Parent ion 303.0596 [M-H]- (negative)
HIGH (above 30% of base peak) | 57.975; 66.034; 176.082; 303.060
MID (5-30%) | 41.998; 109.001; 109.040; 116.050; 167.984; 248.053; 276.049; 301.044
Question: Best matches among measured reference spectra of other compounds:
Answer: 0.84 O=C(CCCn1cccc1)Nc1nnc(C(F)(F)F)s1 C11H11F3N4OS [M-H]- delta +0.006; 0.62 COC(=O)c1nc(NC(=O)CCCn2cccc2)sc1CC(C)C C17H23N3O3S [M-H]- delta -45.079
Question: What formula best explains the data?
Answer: C18H12N2OS
Question: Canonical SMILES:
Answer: c12ccccc1-c1[nH]c(=O)c(C#N)c(-c3cccs3)c1CC2
Question: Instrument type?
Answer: Orbitrap ID-X
Question: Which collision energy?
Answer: NCE 60
